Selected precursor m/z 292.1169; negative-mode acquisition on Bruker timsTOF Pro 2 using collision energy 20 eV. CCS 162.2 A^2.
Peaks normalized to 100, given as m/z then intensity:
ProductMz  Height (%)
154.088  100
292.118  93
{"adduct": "[M-H]-", "formula": "C13H18F3NO3", "smiles": "CC(CC(=O)N1CC2CCC1C(C(=O)O)C2)C(F)(F)F"}
